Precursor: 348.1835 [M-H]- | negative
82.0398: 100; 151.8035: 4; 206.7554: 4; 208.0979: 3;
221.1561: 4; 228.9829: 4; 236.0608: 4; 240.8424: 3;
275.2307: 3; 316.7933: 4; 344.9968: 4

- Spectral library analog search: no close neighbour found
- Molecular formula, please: C20H23N5O
- Proposed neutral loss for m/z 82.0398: C17H18N2O
- Deduced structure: Cn1nccc1CCC(=O)Nc1ccnn1C1CCCc2ccccc21
- Record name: 3-(1-methyl-1H-pyrazol-5-yl)-N-[1-(1,2,3,4-tetrahydronaphthalen-1-yl)-1H-pyrazol-5-yl]propanamide
- MS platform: Bruker timsTOF Pro 2
- CE: 60 eV
- Collision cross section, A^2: 207.9
